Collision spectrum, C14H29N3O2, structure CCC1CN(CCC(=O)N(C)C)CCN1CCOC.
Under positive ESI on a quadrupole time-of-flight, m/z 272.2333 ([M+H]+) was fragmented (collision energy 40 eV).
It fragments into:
68.050 ... 3, 70.065 ... 14, 82.066 ... 4, 83.073 ... 5, 84.081 ... 3, 86.097 ... 5,
97.077 ... 9, 98.097 ... 8, 100.077 ... 10, 102.093 ... 4, 110.097 ... 3, 111.093 ... 84,
112.113 ... 9, 125.108 ... 4, 126.116 ... 34, 128.107 ... 6, 142.123 ... 9, 156.127 ... 100,
170.142 ... 5, 185.166 ... 26
CCS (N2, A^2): 166.9
